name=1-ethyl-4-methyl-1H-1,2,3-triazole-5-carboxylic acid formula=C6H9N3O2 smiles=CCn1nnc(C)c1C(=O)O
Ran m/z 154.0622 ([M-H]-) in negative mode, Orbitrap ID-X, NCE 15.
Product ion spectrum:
strong (>30%): 82.0658
medium (5-30%): 54.0345 110.0721 [C5H8N3-] 154.0619 [C6H8N3O2-]
